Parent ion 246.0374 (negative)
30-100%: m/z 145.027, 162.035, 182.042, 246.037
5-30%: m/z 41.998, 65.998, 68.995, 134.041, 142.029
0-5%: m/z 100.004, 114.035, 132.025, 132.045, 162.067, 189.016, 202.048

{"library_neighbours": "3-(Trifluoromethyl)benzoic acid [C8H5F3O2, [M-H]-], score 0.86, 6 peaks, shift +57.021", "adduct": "[M-H]-", "neutral_mass": "247.0456", "formula": "C10H8F3NO3", "fragments": "182.042 C9H6F2NO-; 162.035 C9H5FNO-; 145.027 C7H4F3-; 65.998 C3NO-; 41.998 CNO-", "groups": "carboxylic acid, amide, benzene ring, trifluoromethyl", "smiles": "O=C(O)CNC(=O)c1ccccc1C(F)(F)F", "instrument": "Orbitrap ID-X", "collision_energy": "merged NCE 20/30/60"}
